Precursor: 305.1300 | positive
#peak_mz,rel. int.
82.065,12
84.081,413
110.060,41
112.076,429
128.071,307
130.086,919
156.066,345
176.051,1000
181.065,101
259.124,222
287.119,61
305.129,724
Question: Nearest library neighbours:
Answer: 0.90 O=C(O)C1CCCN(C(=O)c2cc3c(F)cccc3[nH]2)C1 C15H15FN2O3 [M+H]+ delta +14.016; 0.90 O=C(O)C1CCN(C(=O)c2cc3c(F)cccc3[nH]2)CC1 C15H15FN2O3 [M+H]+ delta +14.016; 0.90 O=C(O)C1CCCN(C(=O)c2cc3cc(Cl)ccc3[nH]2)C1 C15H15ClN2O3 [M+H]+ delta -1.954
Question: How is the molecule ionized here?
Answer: [M+H]+
Question: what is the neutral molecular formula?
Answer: C16H17FN2O3
Question: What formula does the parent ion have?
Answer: C16H18FN2O3+
Question: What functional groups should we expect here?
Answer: carboxylic acid; amide; benzene ring; indole; pyrrolidine; aryl fluoride
Question: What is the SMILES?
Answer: c1c(C(=O)N2CCC(C)(C(=O)O)C2)[nH]c2c(F)ccc(C)c12
Question: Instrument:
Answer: Bruker timsTOF Pro 2
Question: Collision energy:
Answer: 20 eV
Question: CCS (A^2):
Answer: 170.1
